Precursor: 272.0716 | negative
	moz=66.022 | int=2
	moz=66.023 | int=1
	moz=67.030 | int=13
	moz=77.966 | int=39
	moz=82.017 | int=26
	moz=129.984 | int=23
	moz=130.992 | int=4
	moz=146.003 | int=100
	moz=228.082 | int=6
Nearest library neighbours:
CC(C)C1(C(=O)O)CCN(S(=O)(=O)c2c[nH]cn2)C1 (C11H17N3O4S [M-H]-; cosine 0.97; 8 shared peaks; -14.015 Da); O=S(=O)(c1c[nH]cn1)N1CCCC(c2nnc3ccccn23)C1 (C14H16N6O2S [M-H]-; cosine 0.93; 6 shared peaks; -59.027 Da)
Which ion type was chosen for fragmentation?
[M-H]-
From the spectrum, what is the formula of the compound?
C10H15N3O4S
Rings/DBs:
5
Identify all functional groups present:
carboxylic acid; sulfonamide; pyrrolidine; imidazole
In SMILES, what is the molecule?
CCC1(C(=O)O)CCN(S(=O)(=O)c2cnc[nH]2)C1
Instrument:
Bruker timsTOF Pro 2
Collision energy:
40 eV
Collision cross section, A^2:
153.3
